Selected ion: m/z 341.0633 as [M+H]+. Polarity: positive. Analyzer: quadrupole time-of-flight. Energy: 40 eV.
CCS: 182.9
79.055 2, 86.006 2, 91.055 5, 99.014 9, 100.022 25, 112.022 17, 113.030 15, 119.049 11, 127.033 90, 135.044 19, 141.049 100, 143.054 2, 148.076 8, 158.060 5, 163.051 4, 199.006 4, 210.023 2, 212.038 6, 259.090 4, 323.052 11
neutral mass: 340.0551
candidate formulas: C7H13F5N6S2 (-0.9 ppm), C14H16N2O4S2 (+2.6 ppm), C19H13FO3S (-2.7 ppm), C19H11ClF2N2 (-5.5 ppm); 119 CHNOPSFCl formulas within 10 ppm
formula: C14H16N2O4S2
precursor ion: C14H17N2O4S2+
neutral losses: H2O (water) to 323.052
smiles: Cc1ncc(CN(C)S(=O)(=O)c2ccc(C(=O)O)c(C)c2)s1
name: 2-methyl-4-{methyl[(2-methyl-1,3-thiazol-5-yl)methyl]sulfamoyl}benzoic acid
